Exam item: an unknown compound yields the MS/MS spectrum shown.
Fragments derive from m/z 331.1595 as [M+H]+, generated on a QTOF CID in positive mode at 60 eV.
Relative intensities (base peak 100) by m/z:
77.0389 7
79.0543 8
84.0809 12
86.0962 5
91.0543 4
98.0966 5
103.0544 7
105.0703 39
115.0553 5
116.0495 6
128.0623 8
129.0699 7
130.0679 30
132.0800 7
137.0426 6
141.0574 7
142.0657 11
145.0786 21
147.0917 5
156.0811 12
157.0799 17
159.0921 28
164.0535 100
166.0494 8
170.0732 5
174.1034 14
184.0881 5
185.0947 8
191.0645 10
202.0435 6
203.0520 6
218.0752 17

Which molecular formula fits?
C17H22N4OS
Tentative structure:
Cc1ccc(-n2cnnc2SCC(=O)N2CCCCC2)cc1C
